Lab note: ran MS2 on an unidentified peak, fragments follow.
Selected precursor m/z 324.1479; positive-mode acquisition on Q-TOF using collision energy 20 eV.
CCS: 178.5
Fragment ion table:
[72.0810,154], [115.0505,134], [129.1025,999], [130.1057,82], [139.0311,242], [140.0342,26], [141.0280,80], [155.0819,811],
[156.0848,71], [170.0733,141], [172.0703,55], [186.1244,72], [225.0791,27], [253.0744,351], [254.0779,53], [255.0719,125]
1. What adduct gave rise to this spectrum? [M+H]+
2. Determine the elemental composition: C16H22ClN3O2
3. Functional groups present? amide; urea; benzene ring; pyrrolidine; aryl chloride
4. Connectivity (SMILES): CC(c1cccc(Cl)c1)N(C)C(=O)NCC(=O)N1CCCC1
